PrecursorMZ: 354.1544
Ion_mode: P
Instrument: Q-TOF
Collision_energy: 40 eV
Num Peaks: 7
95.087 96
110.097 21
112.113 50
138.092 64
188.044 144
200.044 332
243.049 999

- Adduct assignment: [M+H]+
- Determine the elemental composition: C16H18F3N5O
- Structure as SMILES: C(=O)(NCc1nnc2ccc(C(F)(F)F)cn12)N1CCCC2(CC2)C1
